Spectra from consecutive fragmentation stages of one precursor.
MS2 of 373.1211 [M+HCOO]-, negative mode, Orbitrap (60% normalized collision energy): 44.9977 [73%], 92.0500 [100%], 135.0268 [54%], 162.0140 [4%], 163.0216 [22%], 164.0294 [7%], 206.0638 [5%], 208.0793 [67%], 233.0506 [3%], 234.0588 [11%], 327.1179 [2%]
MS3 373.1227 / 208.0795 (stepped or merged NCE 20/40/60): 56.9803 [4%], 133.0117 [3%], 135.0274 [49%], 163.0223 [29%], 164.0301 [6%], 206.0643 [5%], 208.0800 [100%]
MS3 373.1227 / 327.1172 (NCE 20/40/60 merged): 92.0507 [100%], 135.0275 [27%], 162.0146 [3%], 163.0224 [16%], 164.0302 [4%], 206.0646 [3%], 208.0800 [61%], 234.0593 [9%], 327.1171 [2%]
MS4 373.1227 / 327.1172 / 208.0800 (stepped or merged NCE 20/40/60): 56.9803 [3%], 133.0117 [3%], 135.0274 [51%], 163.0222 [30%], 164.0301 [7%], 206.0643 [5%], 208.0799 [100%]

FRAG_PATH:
C19H21N2O4S-, minus C8H7NO3 gives C11H14NOS-
C19H21N2O4S-, minus CH2O2 gives C18H19N2O2S-, minus C7H5NO gives C11H14NOS-
{"formula": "C18H20N2O2S", "smiles": "CN(C)C(=O)c1cc2c(s1)CCC(C(=O)Nc1ccccc1)C2", "name": "N2,N2-DIMETHYL-N5-PHENYL-4,5,6,7-TETRAHYDRO-1-BENZOTHIOPHENE-2,5-DICARBOXAMIDE"}
